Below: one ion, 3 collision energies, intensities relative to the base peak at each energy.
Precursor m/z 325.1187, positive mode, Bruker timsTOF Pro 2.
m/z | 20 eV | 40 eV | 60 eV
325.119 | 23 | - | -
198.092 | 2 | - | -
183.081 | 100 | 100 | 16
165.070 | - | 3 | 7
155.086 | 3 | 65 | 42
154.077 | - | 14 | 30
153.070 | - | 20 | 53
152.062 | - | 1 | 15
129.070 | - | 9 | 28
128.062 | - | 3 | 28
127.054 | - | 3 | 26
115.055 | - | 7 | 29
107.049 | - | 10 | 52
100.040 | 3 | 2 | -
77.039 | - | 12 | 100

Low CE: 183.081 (C13H11O+) most intense. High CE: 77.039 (C6H5+) most intense.
- Adduct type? [M+H]+
- State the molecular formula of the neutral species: C18H16N2O4
- Candidate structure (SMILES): Cn1oc(C(=O)NCc2ccc(Oc3ccccc3)cc2)cc1=O
